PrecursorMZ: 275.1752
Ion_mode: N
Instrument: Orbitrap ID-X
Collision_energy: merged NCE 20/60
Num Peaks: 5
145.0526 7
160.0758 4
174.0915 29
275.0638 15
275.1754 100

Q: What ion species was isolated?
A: [M-H]-
Q: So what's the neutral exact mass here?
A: 276.1838
Q: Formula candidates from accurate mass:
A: C9H21FN8O (+0.9 ppm), C11H25ClN6 (-1.6 ppm), C16H24N2O2 (-4.7 ppm); 4 CHNOPSFCl formulas within 5 ppm
Q: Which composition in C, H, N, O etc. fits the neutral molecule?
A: C16H24N2O2
Q: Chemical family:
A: Indoles and derivatives
Q: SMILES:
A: CCc1c(C)[nH]c2c1C(=O)C(CN1CCOCC1)CC2
Q: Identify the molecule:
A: Molindone
